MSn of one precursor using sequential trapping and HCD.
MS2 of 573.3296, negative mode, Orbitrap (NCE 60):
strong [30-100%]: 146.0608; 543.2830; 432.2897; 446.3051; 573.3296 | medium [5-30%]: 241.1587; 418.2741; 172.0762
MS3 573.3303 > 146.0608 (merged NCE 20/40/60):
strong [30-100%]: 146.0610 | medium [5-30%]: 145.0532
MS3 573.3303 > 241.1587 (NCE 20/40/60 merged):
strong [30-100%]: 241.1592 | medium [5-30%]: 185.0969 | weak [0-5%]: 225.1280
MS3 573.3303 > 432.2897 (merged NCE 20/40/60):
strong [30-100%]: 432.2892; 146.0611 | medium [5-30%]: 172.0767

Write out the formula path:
C33H44F3N2O3- -(C24H36F3NO2)-> C9H8NO-
C33H44F3N2O3- -(C16H23F3N2O2)-> C17H21O-
C33H44F3N2O3- -(C4H6F3NO)-> C29H38NO2-
Question: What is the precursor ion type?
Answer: [M-H]-
Question: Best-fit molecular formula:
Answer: C33H45F3N2O3
Question: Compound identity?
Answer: CDDO-dhTFEA
Question: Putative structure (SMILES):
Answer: CC1(C)CCC2(C(=O)NCC(F)(F)F)CCC3(C)C(C(=O)CC4C5(C)C=C(C#N)C(=O)C(C)(C)C5CCC43C)C2C1
